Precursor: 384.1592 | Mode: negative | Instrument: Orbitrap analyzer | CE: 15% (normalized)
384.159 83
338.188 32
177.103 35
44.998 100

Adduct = [M+Cl]-
Neutral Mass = 349.1903
Formula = C20H23N5O
Smiles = Cn1nc(-c2cccnc2)cc1CNC(=O)NCCCc1ccccc1
